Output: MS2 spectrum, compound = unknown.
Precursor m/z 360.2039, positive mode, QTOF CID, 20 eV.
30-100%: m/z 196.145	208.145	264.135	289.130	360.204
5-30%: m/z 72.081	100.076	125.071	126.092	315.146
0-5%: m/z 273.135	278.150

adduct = [M+H]+
precursor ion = C18H26N5O3+
fragments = 315.146 C16H19N4O3+; 289.130 C14H17N4O3+; 264.135 C13H18N3O3+; 208.145 C11H18N3O+; 196.145 C10H18N3O+; 126.092 C7H12NO+; 100.076 C5H10NO+; 72.081 C4H10N+
diagnostic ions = 100.076 = methylene-morpholinium
formula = C18H25N5O3
rdbe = 9
smiles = C1CC1c1cc(C(=O)NCC2OCCN(CC)C2c2ccnn2C)on1
